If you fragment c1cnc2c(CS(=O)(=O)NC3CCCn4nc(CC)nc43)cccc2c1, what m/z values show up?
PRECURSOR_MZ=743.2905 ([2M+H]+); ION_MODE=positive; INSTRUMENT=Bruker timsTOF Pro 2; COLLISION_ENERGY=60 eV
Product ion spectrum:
142.0657, int 100 C10H8N+
150.1018, int 4 C8H12N3+
151.1007, int 2
165.1140, int 8 C8H13N4+
165.1170, int 4
168.1270, int 3
196.0760, int 2
206.0272, int 45 C10H8NO2S+
211.1226, int 3
